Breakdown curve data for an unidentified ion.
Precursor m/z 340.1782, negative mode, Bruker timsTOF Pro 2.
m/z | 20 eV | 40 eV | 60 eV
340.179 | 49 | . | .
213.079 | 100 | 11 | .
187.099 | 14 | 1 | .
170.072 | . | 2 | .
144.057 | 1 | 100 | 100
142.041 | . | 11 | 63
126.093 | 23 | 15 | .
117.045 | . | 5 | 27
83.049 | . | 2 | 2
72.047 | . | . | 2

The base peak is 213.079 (C11H9N4O-) when the collision energy is low and 144.057 (C8H6N3-) when it is high.
1. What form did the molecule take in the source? [M-H]-
2. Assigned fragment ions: 213.079 C11H9N4O-, 187.099 C10H11N4-, 144.057 C8H6N3-, 142.041 C8H4N3-, 126.093 C7H12NO-, 117.045 C7H5N2-
3. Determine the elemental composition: C18H23N5O2
4. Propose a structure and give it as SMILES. CN1CCCCC(C(=O)NC2CN(c3nc4ccccc4[nH]3)C2)C1=O
